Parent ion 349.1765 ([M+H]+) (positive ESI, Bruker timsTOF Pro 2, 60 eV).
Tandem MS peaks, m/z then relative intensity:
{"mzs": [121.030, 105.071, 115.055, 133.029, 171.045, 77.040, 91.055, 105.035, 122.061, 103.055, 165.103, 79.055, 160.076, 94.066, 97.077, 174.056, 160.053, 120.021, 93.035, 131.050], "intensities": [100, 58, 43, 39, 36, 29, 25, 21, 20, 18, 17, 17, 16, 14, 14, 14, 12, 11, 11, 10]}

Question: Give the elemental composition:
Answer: C18H24N2O5
Question: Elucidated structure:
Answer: C=CCOc1ccccc1C(=O)N1CCN(C(=O)C(OC)OC)CC1
